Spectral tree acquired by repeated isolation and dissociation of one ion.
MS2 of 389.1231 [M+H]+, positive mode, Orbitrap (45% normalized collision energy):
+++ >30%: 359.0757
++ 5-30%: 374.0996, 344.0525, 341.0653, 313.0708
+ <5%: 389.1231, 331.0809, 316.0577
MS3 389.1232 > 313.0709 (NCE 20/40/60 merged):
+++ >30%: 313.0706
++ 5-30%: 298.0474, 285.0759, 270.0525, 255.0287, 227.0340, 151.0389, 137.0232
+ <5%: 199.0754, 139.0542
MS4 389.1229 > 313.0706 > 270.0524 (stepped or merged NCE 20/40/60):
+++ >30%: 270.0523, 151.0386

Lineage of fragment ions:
C20H21O8+ -(C3H8O2)-> C17H13O6+ -(C2H3O)-> C15H10O5+
What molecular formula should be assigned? C20H20O8. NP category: Shikimates and Phenylpropanoids / Flavonoids / Flavones. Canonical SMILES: COc1ccc(-c2cc(=O)c3c(OC)c(OC)c(OC)c(OC)c3o2)cc1O. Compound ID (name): 3'-Demethylnobiletin.
